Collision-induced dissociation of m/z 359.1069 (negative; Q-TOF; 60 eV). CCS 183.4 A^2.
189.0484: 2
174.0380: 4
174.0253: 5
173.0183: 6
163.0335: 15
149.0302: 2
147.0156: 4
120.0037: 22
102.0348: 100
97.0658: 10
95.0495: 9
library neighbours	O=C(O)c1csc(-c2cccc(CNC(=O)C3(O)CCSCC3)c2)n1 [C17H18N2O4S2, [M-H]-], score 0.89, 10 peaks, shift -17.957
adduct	[M-H]-
candidate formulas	C18H20N2O4S (-0.6 ppm), C8H16ClF3N10O (-2.1 ppm), C12H23Cl2FN4O3 (+2.9 ppm), C12H26Cl2N4O2S (-3.3 ppm), C15H27ClF2OS2 (-5.0 ppm); 108 CHNOPSFCl formulas within 10 ppm
formula	C18H20N2O4S
fragments	174.0380 C10H8NS-, 102.0348 C7H4N-, 97.0658 C6H9O-, 95.0495 C6H7O-
groups	carboxylic acid, amide, alcohol, benzene ring, thiazole
smiles	O=C(O)c1csc(-c2cccc(CNC(=O)C3(O)CCCCC3)c2)n1
